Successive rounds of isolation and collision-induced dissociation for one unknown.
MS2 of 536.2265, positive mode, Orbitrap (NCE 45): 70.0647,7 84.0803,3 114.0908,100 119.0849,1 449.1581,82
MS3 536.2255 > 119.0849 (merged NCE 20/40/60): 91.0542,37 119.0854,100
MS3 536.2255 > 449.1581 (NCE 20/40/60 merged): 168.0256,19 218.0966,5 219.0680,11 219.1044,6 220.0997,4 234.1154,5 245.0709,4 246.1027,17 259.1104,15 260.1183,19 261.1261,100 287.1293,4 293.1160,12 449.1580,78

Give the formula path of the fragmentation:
C29H29F3N5O2+ -(C4H9NO)-> C25H20F3N4O+
1. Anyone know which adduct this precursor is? [M+H]+
2. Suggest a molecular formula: C29H28F3N5O2
3. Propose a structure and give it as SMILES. Cc1ccc(C(=O)Nc2cccc(C(F)(F)F)c2)cc1-c1ccc2nc(NCCN3CCOCC3)ncc2c1
4. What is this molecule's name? AMG-47a
